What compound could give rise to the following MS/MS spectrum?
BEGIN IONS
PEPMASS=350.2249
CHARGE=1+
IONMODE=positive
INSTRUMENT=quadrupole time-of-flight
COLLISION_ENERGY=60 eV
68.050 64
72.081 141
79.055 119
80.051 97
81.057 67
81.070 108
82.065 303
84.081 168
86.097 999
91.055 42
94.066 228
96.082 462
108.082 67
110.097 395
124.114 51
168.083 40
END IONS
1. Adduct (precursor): [M+H]+
2. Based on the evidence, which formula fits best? C19H28FN3O2
3. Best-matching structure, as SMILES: CCN1CCC2CCC(C1)N2CC(=O)NCCOc1cccc(F)c1
